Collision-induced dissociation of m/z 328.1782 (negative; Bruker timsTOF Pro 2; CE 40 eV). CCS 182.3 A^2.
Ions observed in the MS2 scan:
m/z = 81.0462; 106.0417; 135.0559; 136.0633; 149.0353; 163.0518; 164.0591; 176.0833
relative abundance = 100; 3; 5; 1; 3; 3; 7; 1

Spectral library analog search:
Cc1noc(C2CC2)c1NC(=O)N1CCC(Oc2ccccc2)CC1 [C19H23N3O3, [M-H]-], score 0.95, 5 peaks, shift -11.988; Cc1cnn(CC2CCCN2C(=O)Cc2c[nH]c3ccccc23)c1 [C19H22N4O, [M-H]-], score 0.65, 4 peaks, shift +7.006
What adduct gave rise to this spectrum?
[M-H]-
What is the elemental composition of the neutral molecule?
C17H23N5O2
Q: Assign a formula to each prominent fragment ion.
163.0518 C8H7N2O2-, 149.0353 C7H5N2O2-, 135.0559 C7H7N2O-, 81.0462 C4H5N2-
Structure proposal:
Cc1cnn(C2CCCN(C(=O)Nc3c(C)noc3C3CC3)C2)c1
